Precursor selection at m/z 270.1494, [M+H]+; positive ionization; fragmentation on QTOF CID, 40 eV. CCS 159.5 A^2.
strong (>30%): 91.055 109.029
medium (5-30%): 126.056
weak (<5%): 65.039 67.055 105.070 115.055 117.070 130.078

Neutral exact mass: 269.1416
Proposed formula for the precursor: C17H20NO2+
Which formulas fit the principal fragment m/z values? 126.056 C6H8NO2+, 117.070 C9H9+, 109.029 C6H5O2+, 91.055 C7H7+
Identify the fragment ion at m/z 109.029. C6H5O2+
How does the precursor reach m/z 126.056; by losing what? C11H12
Formula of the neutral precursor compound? C17H19NO2
How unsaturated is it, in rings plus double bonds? 9
Functional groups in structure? amide; benzene ring; furan
Name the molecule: 3-methyl-N-[(1-phenylcyclobutyl)methyl]furan-2-carboxamide
Suggested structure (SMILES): Cc1ccoc1C(=O)NCC1(c2ccccc2)CCC1
